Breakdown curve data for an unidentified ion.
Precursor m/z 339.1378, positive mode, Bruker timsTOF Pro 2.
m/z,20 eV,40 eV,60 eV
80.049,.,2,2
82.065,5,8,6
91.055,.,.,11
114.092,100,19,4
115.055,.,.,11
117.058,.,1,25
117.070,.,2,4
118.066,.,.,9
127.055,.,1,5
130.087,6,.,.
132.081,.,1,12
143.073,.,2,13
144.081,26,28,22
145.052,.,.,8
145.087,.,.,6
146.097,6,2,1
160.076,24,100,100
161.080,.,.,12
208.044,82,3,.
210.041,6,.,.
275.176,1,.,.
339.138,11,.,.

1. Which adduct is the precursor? [M+H]+
2. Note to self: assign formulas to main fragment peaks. 208.044 C10H10NO2S+, 144.081 C10H10N+, 143.073 C10H9N+, 132.081 C9H10N+, 115.055 C9H7+, 114.092 C6H12NO+
3. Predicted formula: C16H22N2O4S
4. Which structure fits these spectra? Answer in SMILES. COC1CC(CO)N(S(=O)(=O)c2c(C)n(C)c3ccccc23)C1
